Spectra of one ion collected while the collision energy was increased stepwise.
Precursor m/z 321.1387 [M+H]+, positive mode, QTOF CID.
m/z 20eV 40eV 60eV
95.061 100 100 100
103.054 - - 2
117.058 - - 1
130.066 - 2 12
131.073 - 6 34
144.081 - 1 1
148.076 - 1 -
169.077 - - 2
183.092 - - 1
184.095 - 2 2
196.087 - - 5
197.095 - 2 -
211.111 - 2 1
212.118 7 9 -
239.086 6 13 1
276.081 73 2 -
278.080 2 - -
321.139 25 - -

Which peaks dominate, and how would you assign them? 276.081 C13H14N3O2S+; 239.086 C11H15N2O2S+; 131.073 C9H9N+; 130.066 C9H8N+; 95.061 C5H7N2+
What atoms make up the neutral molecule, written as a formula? C15H20N4O2S
Please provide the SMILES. C1Cc2ccc(S(=O)(=O)N(C)C)cc2N1Cc1nccn1C
